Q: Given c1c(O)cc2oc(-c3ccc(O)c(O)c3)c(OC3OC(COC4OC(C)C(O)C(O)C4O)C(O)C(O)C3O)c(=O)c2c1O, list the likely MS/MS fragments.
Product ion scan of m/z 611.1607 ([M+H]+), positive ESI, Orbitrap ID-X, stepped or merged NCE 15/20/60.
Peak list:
#1 57.0332	2
#2 71.0488	8
#3 85.0280	9
#4 129.0544	6
#5 137.0231	3
#6 147.0650	4
#7 153.0178	3
#8 165.0181	3
#9 229.0497	4
#10 257.0443	4
#11 303.0501	100
#12 465.1023	7
